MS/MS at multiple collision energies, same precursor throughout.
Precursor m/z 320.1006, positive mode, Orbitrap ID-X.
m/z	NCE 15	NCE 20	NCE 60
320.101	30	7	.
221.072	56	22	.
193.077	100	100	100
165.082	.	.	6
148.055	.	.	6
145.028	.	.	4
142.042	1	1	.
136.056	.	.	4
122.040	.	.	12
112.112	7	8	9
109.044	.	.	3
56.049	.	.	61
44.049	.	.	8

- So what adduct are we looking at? [M+H]+
- What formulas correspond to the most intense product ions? 221.072 C11H10FN2O2+; 193.077 C10H10FN2O+; 122.040 C7H5FN+; 56.049 C3H6N+
- Assigned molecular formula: C13H13F4N3O2
- SMILES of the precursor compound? O=C(CN1CCN(c2ccc(F)cc2)C1=O)NCC(F)(F)F
